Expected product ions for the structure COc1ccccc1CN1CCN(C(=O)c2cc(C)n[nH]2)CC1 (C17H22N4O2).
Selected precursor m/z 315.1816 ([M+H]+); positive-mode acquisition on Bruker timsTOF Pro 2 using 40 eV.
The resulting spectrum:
77.040:2[C6H5+] 91.055:100[C7H7+] 93.070:12[C7H9+] 109.040:3[C5H5N2O+] 121.065:61[C8H9O+]
Ion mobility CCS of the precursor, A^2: 177.5
